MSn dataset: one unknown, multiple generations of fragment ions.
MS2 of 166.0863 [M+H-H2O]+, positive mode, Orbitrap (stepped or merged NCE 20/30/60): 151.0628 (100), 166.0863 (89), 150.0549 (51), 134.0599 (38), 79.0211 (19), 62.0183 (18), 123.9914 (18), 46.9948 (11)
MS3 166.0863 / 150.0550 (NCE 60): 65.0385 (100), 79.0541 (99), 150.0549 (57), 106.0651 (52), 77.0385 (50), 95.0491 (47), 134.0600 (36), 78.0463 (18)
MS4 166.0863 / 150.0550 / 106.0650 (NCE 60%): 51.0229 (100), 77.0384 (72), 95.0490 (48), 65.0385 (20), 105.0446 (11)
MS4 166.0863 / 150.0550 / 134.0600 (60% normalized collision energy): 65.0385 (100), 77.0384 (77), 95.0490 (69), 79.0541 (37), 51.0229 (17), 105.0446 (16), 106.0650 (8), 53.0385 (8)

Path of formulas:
C9H12NO2+, minus CH4 gives C8H8NO2+, minus CO2 gives C7H8N+
C9H12NO2+, minus CH4 gives C8H8NO2+, minus O gives C8H8NO+
- What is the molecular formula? C9H13NO3
- Structure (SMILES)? O=C(O)C1(C(=O)NC2CC2)CCC1
